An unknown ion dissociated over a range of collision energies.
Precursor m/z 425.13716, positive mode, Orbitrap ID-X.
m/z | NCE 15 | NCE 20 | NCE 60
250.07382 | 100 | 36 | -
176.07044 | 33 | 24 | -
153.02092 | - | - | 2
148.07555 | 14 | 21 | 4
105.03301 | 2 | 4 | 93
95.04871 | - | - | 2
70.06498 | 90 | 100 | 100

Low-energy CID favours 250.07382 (C12H13ClN3O+), whereas high-energy CID favours 70.06498 (C4H8N+).
Q: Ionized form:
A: [M+H]+
Q: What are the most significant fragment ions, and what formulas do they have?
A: 250.07382 C12H13ClN3O+, 176.07044 C10H10NO2+, 148.07555 C9H10NO+, 105.03301 C7H5O+, 70.06498 C4H8N+
Q: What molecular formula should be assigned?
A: C22H21ClN4O3
Q: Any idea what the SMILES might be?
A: CC(NC(=O)c1ccccc1)C(=O)N1CCCC1c1nc(-c2cccc(Cl)c2)no1
Q: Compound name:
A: N-(1-{2-[3-(3-CHLOROPHENYL)-1,2,4-OXADIAZOL-5-YL]PYRROLIDIN-1-YL}-1-OXOPROPAN-2-YL)BENZAMIDE
